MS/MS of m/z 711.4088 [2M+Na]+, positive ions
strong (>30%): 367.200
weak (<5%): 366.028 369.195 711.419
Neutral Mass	344.2100
Formula	C20H28N2O3
Precursor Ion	C40H56N4NaO6+
Fragments	367.200 C20H28N2NaO3+
Rdbe	8
Instrument	Bruker timsTOF Pro 2
Collision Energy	20/40/60 eV combined
Ccs	281.2
